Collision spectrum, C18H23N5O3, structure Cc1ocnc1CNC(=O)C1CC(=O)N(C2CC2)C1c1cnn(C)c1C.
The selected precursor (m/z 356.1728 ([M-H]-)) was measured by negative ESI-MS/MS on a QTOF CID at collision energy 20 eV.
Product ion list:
98.025	15	C4H4NO2-
178.098	7	C9H12N3O-
193.059	9
218.128	3
261.135	100	C13H17N4O2-
328.180	5	C17H22N5O2-
356.174	71	C18H22N5O3-
CCS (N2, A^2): 187.8
